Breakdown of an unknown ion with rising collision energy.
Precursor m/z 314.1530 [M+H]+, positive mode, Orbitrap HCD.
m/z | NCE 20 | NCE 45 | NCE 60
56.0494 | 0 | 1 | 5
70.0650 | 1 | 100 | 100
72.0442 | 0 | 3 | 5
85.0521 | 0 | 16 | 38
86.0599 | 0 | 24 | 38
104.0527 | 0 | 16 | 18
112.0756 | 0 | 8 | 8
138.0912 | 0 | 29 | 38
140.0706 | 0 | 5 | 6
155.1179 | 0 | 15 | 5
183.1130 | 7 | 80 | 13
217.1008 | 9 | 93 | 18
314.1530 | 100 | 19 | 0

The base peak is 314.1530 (C14H24N3O3S+) when the collision energy is low and 70.0650 (C4H8N+) when it is high.
Question: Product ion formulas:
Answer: 217.1008 C9H17N2O2S+; 183.1130 C9H15N2O2+; 155.1179 C8H15N2O+; 138.0912 C8H12NO+; 104.0527 C4H10NS+; 86.0599 C4H8NO+; 85.0521 C4H7NO+; 70.0650 C4H8N+
Question: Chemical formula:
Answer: C14H23N3O3S
Question: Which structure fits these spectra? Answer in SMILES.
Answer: O=C1NCCCC1N1CCOC(C(=O)N2CCSCC2)C1
